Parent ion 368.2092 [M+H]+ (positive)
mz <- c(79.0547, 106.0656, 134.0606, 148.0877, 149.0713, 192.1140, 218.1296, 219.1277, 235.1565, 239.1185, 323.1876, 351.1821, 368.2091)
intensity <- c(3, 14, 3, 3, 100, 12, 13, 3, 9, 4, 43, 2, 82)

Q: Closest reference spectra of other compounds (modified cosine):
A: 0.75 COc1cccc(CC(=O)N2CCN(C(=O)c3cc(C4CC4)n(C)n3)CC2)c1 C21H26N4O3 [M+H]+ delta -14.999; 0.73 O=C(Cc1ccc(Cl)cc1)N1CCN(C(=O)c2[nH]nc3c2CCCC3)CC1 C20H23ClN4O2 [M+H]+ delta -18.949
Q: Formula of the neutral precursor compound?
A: C20H25N5O2
Q: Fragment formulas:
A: 323.1876 C19H23N4O+, 149.0713 C8H9N2O+, 106.0656 C7H8N+
Q: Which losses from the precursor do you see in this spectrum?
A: CH3NO (formamide (or NH3 + CO)) to 323.1876
Q: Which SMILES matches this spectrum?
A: Cn1nc(C(=O)N2CCN(C(C(N)=O)c3ccccc3)CC2)cc1C1CC1
Q: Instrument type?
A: Bruker timsTOF Pro 2
Q: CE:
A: 20/40/60 eV combined
Q: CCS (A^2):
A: 196.4
